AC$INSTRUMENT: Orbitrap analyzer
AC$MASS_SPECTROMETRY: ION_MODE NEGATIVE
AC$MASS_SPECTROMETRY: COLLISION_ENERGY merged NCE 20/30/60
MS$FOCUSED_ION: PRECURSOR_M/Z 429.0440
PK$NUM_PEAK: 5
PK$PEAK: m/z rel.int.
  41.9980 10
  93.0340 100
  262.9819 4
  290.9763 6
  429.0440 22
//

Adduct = [M-H]-
Formula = C20H19BrN2O4
Rdbe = 12
Groups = ester; urea; benzene ring; aryl bromide
Smiles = CC1=C(C(=O)OCCOc2ccccc2)C(c2ccc(Br)cc2)NC(=O)N1
